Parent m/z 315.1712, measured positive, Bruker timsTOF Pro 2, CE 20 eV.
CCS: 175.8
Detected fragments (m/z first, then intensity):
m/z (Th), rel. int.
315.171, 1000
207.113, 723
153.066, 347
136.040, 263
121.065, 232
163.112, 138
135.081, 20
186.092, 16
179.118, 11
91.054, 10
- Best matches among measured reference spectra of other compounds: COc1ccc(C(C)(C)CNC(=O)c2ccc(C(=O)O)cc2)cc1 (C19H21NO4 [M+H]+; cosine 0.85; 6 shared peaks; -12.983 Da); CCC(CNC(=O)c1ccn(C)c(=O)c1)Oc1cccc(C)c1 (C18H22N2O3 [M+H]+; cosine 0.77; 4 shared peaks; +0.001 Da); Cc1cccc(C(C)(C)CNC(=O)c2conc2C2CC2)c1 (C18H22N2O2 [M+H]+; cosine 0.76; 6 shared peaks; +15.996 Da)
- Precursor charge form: [M+H]+
- So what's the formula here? C18H22N2O3
- Give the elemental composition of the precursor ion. C18H23N2O3+
- Top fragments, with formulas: 207.113 C11H15N2O2+; 163.112 C11H15O+; 153.066 C7H9N2O2+; 136.040 C7H6NO2+
- Anyone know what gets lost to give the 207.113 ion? C7H8O
- Substructure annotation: amide; methoxy; benzene ring; pyridine
- Predicted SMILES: COc1ccccc1C(C)(C)CNC(=O)c1ccn(C)c(=O)c1
